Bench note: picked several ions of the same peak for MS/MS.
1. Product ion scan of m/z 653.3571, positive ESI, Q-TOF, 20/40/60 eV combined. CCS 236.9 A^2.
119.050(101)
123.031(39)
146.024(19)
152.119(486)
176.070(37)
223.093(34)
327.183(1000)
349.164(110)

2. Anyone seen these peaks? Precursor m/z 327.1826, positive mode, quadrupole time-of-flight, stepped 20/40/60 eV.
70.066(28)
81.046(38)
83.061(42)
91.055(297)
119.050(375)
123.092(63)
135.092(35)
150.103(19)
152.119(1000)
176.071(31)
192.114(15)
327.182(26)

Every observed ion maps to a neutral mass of 326.1749 from 653.3571 as [2M+H]+; 326.1753 from 327.1826 as [M+H]+.
Question: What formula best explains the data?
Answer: C18H22N4O2
Question: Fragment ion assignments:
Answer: from the [M+H]+ precursor, 152.119 C8H14N3+; 123.092 C7H11N2+; 119.050 C8H7O+; 91.055 C7H7+; 83.061 C4H7N2+
Question: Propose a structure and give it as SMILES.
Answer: Cc1ccccc1C(=O)NCC(=O)N1CCCC(c2ccn[nH]2)C1
